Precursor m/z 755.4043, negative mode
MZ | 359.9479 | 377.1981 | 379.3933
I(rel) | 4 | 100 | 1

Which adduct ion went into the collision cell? [2M-H]-
Formula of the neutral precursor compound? C19H27FN4O3
Report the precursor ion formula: C38H53F2N8O6-
Instrument: Bruker timsTOF Pro 2
Collision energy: 20/40/60 eV combined
